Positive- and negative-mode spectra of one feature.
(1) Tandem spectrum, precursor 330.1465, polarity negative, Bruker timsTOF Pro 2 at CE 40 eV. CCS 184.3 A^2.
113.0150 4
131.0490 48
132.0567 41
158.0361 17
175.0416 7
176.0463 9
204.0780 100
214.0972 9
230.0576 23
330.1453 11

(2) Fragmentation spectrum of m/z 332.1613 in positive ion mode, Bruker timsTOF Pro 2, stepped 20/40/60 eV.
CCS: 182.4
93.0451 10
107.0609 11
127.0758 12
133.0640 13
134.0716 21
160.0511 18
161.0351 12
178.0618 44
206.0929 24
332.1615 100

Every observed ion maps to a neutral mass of 331.1538 from 330.1465 as [M-H]-; 331.1540 from 332.1613 as [M+H]+.
FORMULA: C17H21N3O4
FRAGMENTS: from the [M+H]+ precursor, 206.0929 C10H12N3O2+; 178.0618 C8H8N3O2+; 160.0511 C8H6N3O+; 134.0716 C7H8N3+; 127.0758 C7H11O2+
SMILES: CCOC(=O)c1cnn2ccc(NC(=O)CCC3CCCO3)cc12
NAME: ethyl 5-[3-(oxolan-2-yl)propanamido]pyrazolo[1,5-a]pyridine-3-carboxylate
